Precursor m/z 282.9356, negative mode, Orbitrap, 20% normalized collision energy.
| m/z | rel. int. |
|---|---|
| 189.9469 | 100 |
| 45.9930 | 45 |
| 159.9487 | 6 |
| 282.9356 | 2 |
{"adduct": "[M-H]-", "formula": "C7H6Cl2N2O4S", "smiles": "CNS(=O)(=O)c1c(Cl)cc(Cl)cc1[N+](=O)[O-]"}
